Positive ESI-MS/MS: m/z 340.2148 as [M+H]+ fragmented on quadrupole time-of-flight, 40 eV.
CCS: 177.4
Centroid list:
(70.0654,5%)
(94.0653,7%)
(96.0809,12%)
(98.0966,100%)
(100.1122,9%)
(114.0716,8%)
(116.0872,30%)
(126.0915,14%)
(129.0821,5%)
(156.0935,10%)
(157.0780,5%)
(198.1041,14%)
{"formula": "C16H26FN5O2", "smiles": "CCN(CC(=O)NCC1CC(F)CN1Cc1noc(C)n1)C1CC1"}
